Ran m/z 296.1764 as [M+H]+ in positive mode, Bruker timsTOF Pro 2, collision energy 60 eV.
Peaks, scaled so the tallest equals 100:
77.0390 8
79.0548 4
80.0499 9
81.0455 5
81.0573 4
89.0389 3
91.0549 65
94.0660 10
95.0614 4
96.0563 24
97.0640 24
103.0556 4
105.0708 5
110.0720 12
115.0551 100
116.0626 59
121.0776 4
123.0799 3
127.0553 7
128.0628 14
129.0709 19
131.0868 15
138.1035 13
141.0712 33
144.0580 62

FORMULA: C18H21N3O
SMILES: Cc1ccccc1C1CC1C(=O)Nc1[nH]nc(C2CC2)c1C
